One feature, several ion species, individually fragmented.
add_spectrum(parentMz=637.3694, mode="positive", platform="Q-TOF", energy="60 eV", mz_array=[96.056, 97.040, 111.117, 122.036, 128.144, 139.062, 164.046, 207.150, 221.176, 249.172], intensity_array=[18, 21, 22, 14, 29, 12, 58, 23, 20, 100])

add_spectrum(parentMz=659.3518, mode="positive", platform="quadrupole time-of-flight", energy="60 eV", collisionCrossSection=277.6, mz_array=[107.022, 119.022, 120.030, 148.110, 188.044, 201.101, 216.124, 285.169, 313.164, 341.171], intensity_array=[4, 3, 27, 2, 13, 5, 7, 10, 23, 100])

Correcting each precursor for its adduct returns 318.1811 from 637.3694 as [2M+H]+; 318.1813 from 659.3518 as [2M+Na]+.
Formula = C15H22N6O2
Fragments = from the [2M+H]+ precursor, 139.062 C5H7N4O+, 128.144 C8H18N+, 122.036 C5H4N3O+, 111.117 C8H15+, 97.040 C4H5N2O+
Name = 1-[(5-methyl-1,2,4-oxadiazol-3-yl)methyl]-N-[(1-methylcyclohexyl)methyl]-1H-1,2,3-triazole-4-carboxamide
Smiles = Cc1nc(Cn2cc(C(=O)NCC3(C)CCCCC3)nn2)no1
